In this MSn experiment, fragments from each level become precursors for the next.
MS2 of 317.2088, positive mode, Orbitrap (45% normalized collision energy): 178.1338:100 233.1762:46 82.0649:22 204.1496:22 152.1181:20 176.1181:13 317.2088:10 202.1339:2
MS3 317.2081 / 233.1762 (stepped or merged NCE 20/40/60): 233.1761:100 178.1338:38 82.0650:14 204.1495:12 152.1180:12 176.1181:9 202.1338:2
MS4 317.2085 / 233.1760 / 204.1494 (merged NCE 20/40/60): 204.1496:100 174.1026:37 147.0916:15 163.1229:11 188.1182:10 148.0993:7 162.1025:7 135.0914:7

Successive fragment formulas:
C16H25N6O+, minus C3H4N2O gives C13H21N4+, minus CH3N gives C12H18N3+
Q: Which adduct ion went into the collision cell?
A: [M+H]+
Q: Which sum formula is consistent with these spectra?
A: C16H24N6O
Q: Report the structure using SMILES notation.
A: CCc1c(C)nc(C)nc1N1CCN(Cc2nnc(C)o2)CC1
